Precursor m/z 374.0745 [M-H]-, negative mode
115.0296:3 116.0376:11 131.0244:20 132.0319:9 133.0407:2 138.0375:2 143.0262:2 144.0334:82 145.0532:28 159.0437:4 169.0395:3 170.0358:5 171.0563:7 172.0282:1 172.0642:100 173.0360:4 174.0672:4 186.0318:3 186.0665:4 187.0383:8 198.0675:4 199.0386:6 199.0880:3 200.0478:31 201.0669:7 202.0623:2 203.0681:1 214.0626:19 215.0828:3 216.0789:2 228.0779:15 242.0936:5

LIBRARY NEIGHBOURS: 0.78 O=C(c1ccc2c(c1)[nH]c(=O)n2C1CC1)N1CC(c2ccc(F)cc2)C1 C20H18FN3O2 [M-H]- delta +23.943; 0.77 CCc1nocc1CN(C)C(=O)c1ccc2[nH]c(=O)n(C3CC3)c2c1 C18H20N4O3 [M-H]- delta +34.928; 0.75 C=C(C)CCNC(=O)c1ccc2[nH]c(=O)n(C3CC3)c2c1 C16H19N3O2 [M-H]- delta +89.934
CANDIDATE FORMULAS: C18H18ClN3O2S (+2.5 ppm), C17H18N3O3PS (+3.0 ppm), C17H20Cl2FNO3 (+3.6 ppm), C27H9N3 (+5.7 ppm), C17H7F2N9 (+6.7 ppm); 136 CHNOPSFCl formulas within 10 ppm
FORMULA: C18H18ClN3O2S
SMILES: N(CC)(Cc1ccc(Cl)s1)C(=O)c1ccc2[nH]c(=O)n(C3CC3)c2c1
INSTRUMENT: Bruker timsTOF Pro 2
COLLISION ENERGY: 60 eV
CCS: 193.7
